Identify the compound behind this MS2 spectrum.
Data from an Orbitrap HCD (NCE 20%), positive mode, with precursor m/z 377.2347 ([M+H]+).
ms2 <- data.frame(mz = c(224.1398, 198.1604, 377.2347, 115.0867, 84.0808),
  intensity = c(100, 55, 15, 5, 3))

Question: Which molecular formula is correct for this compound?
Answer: C20H29FN4O2
Question: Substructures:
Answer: urea; benzene ring; piperidine; aryl fluoride
Question: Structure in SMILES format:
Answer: CCN1CCN(C2CCN(C(=O)NC(C)Cc3ccccc3F)CC2)C1=O
